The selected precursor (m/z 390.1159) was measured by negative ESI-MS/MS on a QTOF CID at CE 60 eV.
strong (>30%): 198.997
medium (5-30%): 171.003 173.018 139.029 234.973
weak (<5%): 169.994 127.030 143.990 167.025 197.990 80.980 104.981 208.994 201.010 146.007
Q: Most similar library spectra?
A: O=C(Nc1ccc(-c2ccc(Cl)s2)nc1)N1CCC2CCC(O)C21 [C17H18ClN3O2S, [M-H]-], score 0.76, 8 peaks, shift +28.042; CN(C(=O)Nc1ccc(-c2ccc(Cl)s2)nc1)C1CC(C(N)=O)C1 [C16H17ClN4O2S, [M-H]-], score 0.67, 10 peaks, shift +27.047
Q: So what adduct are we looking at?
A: [M-H]-
Q: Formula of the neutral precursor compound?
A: C18H22ClN5OS
Q: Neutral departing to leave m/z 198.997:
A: C8H18ClN3
Q: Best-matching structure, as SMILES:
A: O=C(Nc1ccc(-c2ccc(Cl)s2)nc1)N1CCN(C2CCNC2)CC1
Q: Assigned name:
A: N-[6-(5-chlorothiophen-2-yl)pyridin-3-yl]-4-(pyrrolidin-3-yl)piperazine-1-carboxamide
